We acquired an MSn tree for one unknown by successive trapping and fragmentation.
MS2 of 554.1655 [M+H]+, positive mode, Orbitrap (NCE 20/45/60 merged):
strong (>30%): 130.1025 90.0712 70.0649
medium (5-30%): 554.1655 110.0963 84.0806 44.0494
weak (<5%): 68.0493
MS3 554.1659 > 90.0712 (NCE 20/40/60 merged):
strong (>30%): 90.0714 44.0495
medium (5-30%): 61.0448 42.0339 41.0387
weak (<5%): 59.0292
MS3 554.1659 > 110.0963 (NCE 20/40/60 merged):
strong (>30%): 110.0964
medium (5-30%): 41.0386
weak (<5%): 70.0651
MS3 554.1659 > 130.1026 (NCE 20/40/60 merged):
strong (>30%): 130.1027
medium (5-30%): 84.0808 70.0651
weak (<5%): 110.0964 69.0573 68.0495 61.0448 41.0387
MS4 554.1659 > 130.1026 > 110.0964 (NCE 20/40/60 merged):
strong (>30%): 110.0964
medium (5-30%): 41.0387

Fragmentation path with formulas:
C31H31Cl2FNO3+ -(C27H22Cl2O3)-> C4H9FN+
C31H31Cl2FNO3+ -(C24H19Cl2FO3)-> C7H12N+
C31H31Cl2FNO3+ -(C24H18Cl2O3)-> C7H13FN+ -(FH)-> C7H12N+
1. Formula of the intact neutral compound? C31H30Cl2FNO3
2. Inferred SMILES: O=C(O)c1ccc2c(c1)CCCC(c1ccc(Cl)cc1Cl)=C2c1ccc(OC2CCN(CCCF)C2)cc1
3. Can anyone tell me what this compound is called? Amcenestrant
